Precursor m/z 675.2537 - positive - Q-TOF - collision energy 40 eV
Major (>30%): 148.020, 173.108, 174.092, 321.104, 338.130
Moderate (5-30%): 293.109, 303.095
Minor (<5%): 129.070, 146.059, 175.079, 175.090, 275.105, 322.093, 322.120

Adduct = [2M+H]+
Neutral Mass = 337.1227
Formula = C19H16FN3O2
Fragments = 338.130 C19H17FN3O2+; 321.104 C19H14FN2O2+; 174.092 C11H12NO+; 148.020 C8H3FNO+
Smiles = N#Cc1cc(C(=O)NC2CCC(=O)NC2c2ccccc2)ccc1F
